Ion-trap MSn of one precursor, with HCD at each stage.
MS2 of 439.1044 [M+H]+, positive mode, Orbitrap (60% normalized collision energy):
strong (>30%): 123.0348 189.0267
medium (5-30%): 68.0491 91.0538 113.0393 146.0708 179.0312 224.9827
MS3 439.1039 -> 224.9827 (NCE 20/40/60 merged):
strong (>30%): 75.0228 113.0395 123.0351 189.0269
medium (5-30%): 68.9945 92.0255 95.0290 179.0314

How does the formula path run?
C19H18F3N4O3S+ -(C12H14N4)-> C7H4F3O3S+
Q: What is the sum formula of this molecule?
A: C19H17F3N4O3S
Q: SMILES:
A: O=S(=O)(c1ccc(OC(F)(F)F)cc1)N1CCC(n2cc(-c3ccccc3)nn2)C1
